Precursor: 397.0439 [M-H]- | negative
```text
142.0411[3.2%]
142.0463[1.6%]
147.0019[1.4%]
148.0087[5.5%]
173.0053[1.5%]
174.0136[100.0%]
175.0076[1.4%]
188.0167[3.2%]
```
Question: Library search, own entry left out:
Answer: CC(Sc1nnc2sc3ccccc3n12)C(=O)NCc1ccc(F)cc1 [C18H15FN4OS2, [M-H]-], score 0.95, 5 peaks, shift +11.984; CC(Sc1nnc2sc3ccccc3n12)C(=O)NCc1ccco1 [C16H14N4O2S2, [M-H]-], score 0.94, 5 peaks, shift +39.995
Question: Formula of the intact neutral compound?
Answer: C18H14N4O3S2
Question: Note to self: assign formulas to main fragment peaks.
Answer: 174.0136 C8H4N3S-
Question: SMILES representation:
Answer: S(CC(=O)NCc1ccc2c(c1)OCO2)c1nnc2sc3ccccc3n12
Question: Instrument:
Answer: Bruker timsTOF Pro 2
Question: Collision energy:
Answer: 60 eV
Question: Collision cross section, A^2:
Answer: 184.9
